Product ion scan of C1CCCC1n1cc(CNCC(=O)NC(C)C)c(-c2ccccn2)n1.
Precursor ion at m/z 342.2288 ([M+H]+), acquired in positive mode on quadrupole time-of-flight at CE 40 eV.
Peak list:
130.0660, 0.14 C9H8N+
158.0721, 1.00 C9H8N3+
226.1344, 0.95 C14H16N3+
Collision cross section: 191.2
